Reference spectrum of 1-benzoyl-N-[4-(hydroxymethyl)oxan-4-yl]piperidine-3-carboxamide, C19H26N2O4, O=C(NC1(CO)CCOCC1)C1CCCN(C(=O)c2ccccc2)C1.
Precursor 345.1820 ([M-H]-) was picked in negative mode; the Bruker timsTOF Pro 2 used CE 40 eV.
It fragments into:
m/z = 212.1306; 98.0613; 210.1138; 120.0462; 152.1082; 156.0656; 182.1189; 194.1178
RA = 100; 42; 31; 29; 17; 14; 14; 11
